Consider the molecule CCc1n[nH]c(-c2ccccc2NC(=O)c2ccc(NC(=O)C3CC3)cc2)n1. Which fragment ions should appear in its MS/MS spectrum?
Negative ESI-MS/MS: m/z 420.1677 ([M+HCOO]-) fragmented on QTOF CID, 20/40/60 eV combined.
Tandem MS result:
strong (>30%): 187.0990 [C10H11N4-] 374.1617 [C21H20N5O2-]
medium (5-30%): 213.0769 [C11H9N4O-] 356.1499 [C21H18N5O-] 375.1589
weak (<5%): 92.0500 [C6H6N-] 160.0743 172.0785 [C11H10NO-] 288.1250 [C17H14N5-] 301.0971 301.1107
